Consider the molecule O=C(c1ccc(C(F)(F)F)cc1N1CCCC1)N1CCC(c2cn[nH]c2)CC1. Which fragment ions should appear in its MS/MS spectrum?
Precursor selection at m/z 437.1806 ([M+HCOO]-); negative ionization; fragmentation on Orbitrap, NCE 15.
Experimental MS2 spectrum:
'391.175','16'
'369.143','5'
'112.985','20'
'44.998','100'
